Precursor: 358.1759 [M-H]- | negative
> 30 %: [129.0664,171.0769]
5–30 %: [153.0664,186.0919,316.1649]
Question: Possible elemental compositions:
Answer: C10H24F3N9S (+1.2 ppm), C12H30FN5O2S2 (+1.9 ppm), C12H30N3O7P (+2.9 ppm), C19H25N3O4 (-3.7 ppm); 22 CHNOPSFCl formulas within 5 ppm
Question: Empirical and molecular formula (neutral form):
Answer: C19H25N3O4
Question: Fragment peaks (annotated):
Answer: 186.0919 C12H12NO-; 171.0769 C7H11N2O3-; 129.0664 C5H9N2O2-
Question: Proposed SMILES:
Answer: CC(=O)N1CC(O)CC1C(=O)NC(C)c1ccc(NC(=O)C2CC2)cc1
Question: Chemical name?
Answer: (2R,4R)-1-acetyl-N-[1-(4-cyclopropaneamidophenyl)ethyl]-4-hydroxypyrrolidine-2-carboxamide
Question: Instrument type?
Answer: Orbitrap ID-X
Question: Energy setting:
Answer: NCE 30%
